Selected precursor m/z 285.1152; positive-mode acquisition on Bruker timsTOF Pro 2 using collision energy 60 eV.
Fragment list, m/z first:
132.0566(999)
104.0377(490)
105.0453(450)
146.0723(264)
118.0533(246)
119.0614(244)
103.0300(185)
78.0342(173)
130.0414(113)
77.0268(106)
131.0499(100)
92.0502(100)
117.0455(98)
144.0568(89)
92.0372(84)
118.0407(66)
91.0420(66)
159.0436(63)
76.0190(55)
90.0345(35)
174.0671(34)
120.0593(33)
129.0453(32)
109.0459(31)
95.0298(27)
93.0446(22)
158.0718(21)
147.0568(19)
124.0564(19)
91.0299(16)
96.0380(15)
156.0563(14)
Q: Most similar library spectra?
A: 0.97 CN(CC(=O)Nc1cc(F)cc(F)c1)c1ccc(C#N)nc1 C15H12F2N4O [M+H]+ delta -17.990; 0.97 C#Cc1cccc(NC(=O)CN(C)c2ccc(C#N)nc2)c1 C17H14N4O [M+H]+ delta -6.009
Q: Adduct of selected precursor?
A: [M+H]+
Q: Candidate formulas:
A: C17H17ClN2 (-0.4 ppm), C15H13FN4O (+2.1 ppm), C15H21FS2 (+3.7 ppm), C16H22Cl2 (-6.8 ppm); 31 CHNOPSFCl formulas within 10 ppm
Q: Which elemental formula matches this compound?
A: C15H13FN4O
Q: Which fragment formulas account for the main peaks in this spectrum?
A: 174.0671 C9H8N3O+; 159.0436 C8H5N3O+; 129.0453 C8H5N2+; 109.0459 C7H6F+; 78.0342 C5H4N+
Q: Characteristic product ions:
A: 109.0459 = fluorobenzyl
Q: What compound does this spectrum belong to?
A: 2-[(6-cyanopyridin-3-yl)(methyl)amino]-N-(3-fluorophenyl)acetamide
Q: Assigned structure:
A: CN(CC(=O)Nc1cccc(F)c1)c1ccc(C#N)nc1
